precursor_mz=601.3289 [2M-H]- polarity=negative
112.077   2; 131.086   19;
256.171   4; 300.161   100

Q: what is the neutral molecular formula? C18H23NO3
Exercise: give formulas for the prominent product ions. 300.161 C18H22NO3-; 256.171 C17H22NO-; 131.086 C10H11-
In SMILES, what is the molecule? O=C(O)C1CC(c2ccccc2)CN(C(=O)C2CCCC2)C1
MS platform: Bruker timsTOF Pro 2
CE: stepped 20/40/60 eV
Collision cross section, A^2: 256.5
